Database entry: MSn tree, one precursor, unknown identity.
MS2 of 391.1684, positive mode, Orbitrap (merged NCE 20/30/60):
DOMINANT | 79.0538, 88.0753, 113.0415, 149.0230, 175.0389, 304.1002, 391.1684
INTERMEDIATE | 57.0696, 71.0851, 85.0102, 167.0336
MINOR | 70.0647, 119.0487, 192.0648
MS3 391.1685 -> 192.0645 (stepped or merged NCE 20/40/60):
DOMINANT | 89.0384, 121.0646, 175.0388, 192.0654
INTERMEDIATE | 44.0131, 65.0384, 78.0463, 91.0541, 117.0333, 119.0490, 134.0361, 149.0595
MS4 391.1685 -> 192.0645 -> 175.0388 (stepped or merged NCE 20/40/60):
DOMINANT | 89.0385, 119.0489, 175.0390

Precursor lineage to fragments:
C20H27N2O4S+ -(C10H17NOS)-> C10H10NO3+ -(H3N)-> C10H7O3+
- Name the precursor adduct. [M+H]+
- Predicted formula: C20H26N2O4S
- Structure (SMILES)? COc1cccc2cc(C(=O)NCC3(N4CCOCC4)CCSCC3)oc12
